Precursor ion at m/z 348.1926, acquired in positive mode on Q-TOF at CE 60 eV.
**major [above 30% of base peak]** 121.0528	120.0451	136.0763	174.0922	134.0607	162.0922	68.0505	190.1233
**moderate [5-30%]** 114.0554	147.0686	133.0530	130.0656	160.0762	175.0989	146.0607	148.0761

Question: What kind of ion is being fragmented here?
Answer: [M+H]+
Question: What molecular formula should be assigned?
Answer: C18H25N3O4
Question: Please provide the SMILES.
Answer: c1(OC)ccccc1N1CCC(NC(=O)C2CCC(C(=O)O)N2)CC1
